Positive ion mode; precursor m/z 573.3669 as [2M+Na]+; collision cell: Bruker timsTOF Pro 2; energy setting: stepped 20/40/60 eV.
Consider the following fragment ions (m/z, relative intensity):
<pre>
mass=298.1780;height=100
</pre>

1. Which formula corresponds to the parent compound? C17H25NO2
2. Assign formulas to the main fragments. 298.1780 C17H25NNaO2+
3. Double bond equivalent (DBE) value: 6
